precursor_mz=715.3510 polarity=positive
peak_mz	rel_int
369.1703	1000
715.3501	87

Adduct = [2M+Na]+
Formula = C18H23FN4O2
Precursor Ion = C36H46F2N8NaO4+
Instrument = Bruker timsTOF Pro 2
Collision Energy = 20 eV
Ccs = 275.3
